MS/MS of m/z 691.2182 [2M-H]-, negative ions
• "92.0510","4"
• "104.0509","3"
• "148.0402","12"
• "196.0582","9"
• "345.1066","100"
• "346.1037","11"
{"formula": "C18H16F2N2O3", "fragments": "196.0582 C10H8F2NO-, 148.0402 C8H6NO2-, 104.0509 C7H6N-, 92.0510 C6H6N-", "smiles": "O=C(O)C(Cc1ccncc1)NC(=O)C1CC1c1ccc(F)c(F)c1", "instrument": "Bruker timsTOF Pro 2", "collision_energy": "20/40/60 eV combined", "ccs": "251.4"}
